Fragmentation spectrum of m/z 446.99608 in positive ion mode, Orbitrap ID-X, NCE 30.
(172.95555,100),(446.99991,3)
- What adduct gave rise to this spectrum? [M+H]+
- Molecular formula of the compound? C20H12Cl2N2O4S
- Fragment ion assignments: 172.95555 C7H3Cl2O+
- How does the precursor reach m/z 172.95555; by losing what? C13H10N2O3S
- Translate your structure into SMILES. c1c(Cl)ccc(C(=O)Oc2cccc(NC3=NS(=O)(=O)c4ccccc43)c2)c1Cl
